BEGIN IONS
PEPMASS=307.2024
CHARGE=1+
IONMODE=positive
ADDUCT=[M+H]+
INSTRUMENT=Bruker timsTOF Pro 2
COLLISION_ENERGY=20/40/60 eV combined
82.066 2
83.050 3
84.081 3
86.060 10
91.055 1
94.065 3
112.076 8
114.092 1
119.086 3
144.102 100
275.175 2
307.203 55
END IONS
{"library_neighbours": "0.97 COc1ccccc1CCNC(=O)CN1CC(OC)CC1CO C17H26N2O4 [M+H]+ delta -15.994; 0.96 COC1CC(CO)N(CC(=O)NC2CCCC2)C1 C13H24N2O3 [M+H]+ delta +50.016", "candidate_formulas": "C10H26N8OS (+0.3 ppm), C17H26N2O3 (+2.6 ppm), C11H27N6O2P (+5.9 ppm), C14H30N2O3S (-8.5 ppm), C12H24F2N6O (-9.3 ppm); 14 CHNOPSFCl formulas within 10 ppm", "formula": "C17H26N2O3", "fragments": "144.102 C7H14NO2+; 112.076 C6H10NO+; 86.060 C4H8NO+", "smiles": "COC1CC(CO)N(CC(=O)NCCc2ccccc2C)C1"}
